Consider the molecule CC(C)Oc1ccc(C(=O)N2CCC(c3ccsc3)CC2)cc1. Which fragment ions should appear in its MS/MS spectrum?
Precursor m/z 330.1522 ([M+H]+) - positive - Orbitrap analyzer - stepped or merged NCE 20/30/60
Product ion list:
84.080 3
97.010 2
111.044 3
121.028 100
163.075 45
168.084 7
288.106 4
330.152 69
